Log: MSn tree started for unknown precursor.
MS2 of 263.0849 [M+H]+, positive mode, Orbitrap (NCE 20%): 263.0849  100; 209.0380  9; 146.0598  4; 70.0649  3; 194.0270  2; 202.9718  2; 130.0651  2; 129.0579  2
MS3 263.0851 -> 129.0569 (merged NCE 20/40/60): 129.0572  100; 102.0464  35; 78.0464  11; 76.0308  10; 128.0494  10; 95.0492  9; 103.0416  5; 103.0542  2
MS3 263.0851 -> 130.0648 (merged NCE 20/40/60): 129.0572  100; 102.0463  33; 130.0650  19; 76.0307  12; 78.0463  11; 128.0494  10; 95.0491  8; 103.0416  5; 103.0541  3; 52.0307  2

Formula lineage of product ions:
C13H15N2O2S+ -(C4H8NO2S)-> C9H7N+
C13H15N2O2S+ -(C4H7NO2S)-> C9H8N+
Which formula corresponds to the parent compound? C13H14N2O2S. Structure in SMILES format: C(NS(=O)(=O)c1ccc2ncccc2c1)C1CC1.
